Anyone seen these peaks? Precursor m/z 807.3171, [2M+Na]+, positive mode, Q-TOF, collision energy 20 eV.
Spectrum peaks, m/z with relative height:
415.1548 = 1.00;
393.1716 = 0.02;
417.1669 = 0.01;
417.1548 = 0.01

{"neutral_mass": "392.1649", "formula": "C22H21FN4O2"}
